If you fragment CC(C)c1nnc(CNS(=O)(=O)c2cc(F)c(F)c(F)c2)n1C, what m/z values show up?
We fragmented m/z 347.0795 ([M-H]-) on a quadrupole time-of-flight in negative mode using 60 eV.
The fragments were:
90.9986 3
111.0053 67
126.9997 5
131.0111 100
147.0061 6
